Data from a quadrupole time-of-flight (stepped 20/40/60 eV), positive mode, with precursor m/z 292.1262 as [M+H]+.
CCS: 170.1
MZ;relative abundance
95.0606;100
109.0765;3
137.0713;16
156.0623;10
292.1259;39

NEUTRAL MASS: 291.1183
FRAGMENTS: 156.0623 C8H8F2N+; 137.0713 C7H9N2O+; 95.0606 C5H7N2+
FORMULA: C15H15F2N3O
GROUPS: amide, benzene ring, pyrazole, aryl fluoride
SMILES: Cn1cc(CCC(=O)N2CCc3c(F)ccc(F)c32)cn1
